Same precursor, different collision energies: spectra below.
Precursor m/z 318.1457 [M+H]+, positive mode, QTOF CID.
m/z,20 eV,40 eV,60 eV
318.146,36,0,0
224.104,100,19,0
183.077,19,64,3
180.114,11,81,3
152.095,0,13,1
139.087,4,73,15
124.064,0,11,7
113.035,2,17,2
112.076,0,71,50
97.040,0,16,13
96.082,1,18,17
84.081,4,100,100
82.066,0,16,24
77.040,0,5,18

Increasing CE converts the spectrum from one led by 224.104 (C10H14N3O3+) to one led by 84.081 (C5H10N+).
Fragments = 224.104 C10H14N3O3+, 183.077 C8H11N2O3+, 180.114 C9H14N3O+, 113.035 C4H5N2O2+, 112.076 C6H10NO+, 97.040 C4H5N2O+, 96.082 C6H10N+, 84.081 C5H10N+
Formula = C16H19N3O4
Smiles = Cc1nn(CC(=O)N2CCCC2COc2ccccc2)c(=O)o1
Name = 5-methyl-3-{2-oxo-2-[(2S)-2-(phenoxymethyl)pyrrolidin-1-yl]ethyl}-2,3-dihydro-1,3,4-oxadiazol-2-one
